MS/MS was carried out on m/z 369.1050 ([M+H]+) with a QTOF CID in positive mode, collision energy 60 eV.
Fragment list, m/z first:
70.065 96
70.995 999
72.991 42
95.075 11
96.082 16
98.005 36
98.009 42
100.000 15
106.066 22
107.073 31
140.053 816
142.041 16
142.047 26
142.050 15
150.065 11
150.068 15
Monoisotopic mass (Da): 368.0977. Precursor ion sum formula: C15H21N4O3S2+. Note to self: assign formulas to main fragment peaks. 140.053 C7H10NS+, 98.005 C4H4NS+. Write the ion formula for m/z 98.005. C4H4NS+. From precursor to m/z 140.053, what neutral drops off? C8H11N3O3S. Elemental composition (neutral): C15H20N4O3S2. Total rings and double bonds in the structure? 8. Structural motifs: sulfonamide; thiazole; pyrimidine. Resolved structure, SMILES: CC(C)c1nc(Cn2cnc3c(c2=O)CCN(S(C)(=O)=O)C3)cs1.
